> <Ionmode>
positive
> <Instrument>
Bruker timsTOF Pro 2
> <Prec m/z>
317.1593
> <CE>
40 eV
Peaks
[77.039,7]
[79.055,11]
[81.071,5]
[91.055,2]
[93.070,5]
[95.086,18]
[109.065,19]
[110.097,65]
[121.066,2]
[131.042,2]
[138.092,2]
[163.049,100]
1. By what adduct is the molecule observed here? [M+H]+
2. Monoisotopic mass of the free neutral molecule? 316.1511
3. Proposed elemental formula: C14H19F3N4O
4. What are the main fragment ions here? 163.049 C6H6F3N2+, 110.097 C7H12N+, 109.065 C7H9O+, 95.086 C7H11+, 81.071 C6H9+, 79.055 C6H7+, 77.039 C6H5+
5. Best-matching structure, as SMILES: Cn1nc(C(F)(F)F)cc1CNC(=O)C1NCC12CCCC2
